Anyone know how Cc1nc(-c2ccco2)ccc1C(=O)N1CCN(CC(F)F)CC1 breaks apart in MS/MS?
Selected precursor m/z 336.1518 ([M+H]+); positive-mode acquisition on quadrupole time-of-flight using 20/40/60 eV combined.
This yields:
77.039(3%)  103.055(11%)  130.066(16%)  131.050(7%)  158.061(46%)
160.076(3%)  186.056(49%)  188.071(13%)  227.100(9%)  336.153(100%)
Ion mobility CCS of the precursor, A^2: 182.4
